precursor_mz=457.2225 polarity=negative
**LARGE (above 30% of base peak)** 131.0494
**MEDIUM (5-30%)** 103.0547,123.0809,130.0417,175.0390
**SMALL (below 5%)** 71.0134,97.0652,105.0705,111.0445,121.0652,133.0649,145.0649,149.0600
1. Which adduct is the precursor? [M-H]-
2. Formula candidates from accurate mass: C23H26N10O (+1.5 ppm), C26H34O7 (-1.5 ppm), C13H32F5N8O2P (-1.8 ppm), C21H31N8O2P (-2.1 ppm), C21H37F3O5S (-3.5 ppm); 77 CHNOPSFCl formulas within 5 ppm
3. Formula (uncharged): C26H34O7
4. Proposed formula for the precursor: C26H33O7-
5. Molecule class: Lipids and lipid-like molecules > Fatty Acyls > Fatty acids and conjugates
6. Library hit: fumagillin
7. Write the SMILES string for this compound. COC1C(OC(=O)C=CC=CC=CC=CC(=O)O)CCC2(CO2)C1C1(C)OC1CC=C(C)C
8. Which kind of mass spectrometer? Orbitrap ID-X
9. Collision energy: NCE 30%
